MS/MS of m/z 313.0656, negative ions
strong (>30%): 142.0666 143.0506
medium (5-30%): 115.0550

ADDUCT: [M-H]-
NEUTRAL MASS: 314.0725
CANDIDATE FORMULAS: C16H14N2O3S (+1.2 ppm), C19H10F4 (+3.2 ppm), C13H12F6O2 (-4.1 ppm), C9H8F6N6 (+4.5 ppm); 67 CHNOPSFCl formulas within 10 ppm
FORMULA: C16H14N2O3S
PRECURSOR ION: C16H13N2O3S-
FRAGMENTS: 143.0506 C10H7O-; 115.0550 C9H7-
RDBE: 11
SMILES: O=C(COc1ccc2ccccc2c1)NCc1csc(=O)[nH]1
INSTRUMENT: Bruker timsTOF Pro 2
COLLISION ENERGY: 60 eV
CCS: 172.7
